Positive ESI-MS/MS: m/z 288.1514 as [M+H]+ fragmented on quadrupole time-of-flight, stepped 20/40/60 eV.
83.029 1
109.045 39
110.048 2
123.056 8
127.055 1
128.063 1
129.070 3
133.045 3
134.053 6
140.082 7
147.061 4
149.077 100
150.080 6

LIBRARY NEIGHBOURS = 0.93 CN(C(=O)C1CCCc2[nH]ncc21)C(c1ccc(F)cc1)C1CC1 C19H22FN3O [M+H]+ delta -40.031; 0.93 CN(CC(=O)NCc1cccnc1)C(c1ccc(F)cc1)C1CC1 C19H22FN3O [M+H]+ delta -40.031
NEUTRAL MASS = 287.1434
FORMULA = C16H18FN3O
FRAGMENTS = 149.077 C10H10F+; 140.082 C6H10N3O+; 134.053 C9H7F+; 123.056 C6H7N2O+; 109.045 C7H6F+
SMILES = O=C(CCn1cccn1)NC1CCCc2cc(F)ccc21
